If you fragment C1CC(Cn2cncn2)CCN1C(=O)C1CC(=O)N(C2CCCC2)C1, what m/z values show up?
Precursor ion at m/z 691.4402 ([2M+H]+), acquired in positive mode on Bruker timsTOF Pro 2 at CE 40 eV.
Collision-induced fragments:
[98.0949,9] [C6H12N+]
[249.1276,4]
[249.1367,12]
[278.1618,8] [C13H20N5O2+]
[346.2238,100] [C18H28N5O2+]
Collision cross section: 255.3
